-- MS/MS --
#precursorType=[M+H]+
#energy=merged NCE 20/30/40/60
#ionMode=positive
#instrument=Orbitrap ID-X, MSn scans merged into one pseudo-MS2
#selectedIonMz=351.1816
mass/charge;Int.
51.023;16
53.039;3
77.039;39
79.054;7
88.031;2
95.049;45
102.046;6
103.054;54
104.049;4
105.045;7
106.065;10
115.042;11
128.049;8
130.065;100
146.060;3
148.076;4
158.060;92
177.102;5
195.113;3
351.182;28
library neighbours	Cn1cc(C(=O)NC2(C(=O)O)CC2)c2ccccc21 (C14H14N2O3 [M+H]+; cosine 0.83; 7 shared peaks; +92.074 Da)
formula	C20H22N4O2
groups	amide; pyridine; morpholine
smiles	Cc1cc2ccc(C(=O)NCc3cccc(N4CCOCC4)n3)cn2c1
